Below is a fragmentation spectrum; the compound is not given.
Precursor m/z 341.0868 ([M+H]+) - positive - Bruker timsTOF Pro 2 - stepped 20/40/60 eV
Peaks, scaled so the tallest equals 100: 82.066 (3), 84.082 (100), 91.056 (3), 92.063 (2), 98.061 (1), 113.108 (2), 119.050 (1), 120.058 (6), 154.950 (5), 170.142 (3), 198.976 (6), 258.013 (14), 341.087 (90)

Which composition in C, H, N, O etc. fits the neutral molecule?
C15H21BrN2O2
Structure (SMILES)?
CC(Oc1ccccc1Br)C(=O)N(C)C1CCNCC1
